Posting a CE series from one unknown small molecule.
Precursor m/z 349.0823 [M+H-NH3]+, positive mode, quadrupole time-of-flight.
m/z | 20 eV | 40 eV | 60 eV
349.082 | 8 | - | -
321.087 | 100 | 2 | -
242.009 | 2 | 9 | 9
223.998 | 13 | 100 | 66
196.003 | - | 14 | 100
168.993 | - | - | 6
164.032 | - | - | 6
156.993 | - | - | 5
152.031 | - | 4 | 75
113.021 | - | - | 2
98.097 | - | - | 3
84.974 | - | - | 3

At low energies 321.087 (C16H15F2N2OS+) dominates the spectrum; 196.003 (C9H4F2NS+) does so at high energies.
{"formula": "C17H17F2N3O2S", "smiles": "Fc1cc(-c2nc(C(=O)N(C)C3(C(N)=O)CCCC3)cs2)ccc1F"}
